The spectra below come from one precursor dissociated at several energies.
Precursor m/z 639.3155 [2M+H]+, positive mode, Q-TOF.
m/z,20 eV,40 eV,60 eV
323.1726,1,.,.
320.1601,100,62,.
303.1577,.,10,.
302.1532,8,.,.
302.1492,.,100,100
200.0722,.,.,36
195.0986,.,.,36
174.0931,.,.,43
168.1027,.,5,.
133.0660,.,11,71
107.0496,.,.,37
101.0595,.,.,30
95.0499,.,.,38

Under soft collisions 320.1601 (C16H22N3O4+) leads; under hard collisions 302.1492 (C16H20N3O3+) leads.
Question: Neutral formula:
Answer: C16H21N3O4
Question: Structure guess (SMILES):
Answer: OCc1cccc(OCc2cn(CC3(O)CCCOC3)nn2)c1
